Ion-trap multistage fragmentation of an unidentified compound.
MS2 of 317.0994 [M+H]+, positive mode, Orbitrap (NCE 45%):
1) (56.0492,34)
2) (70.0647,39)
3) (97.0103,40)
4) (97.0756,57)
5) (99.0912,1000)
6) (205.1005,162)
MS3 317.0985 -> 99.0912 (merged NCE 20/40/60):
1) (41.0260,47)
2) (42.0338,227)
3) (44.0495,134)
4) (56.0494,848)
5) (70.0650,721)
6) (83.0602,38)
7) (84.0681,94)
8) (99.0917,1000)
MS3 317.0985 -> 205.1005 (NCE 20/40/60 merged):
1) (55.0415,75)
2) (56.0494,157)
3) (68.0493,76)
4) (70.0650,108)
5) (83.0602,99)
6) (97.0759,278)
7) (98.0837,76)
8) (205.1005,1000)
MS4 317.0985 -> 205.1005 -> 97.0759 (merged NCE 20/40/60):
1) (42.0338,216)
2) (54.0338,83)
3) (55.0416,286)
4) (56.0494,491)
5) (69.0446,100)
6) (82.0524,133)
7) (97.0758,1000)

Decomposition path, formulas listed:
C13H21N2O3S2+ -(C8H10O3S2)-> C5H11N2+
C13H21N2O3S2+ -(C5H4OS)-> C8H17N2O2S+ -(C3H8O2S)-> C5H9N2+
{"formula": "C13H20N2O3S2", "smiles": "CCCS(=O)(=O)N1CCN(CC(=O)c2cccs2)CC1"}
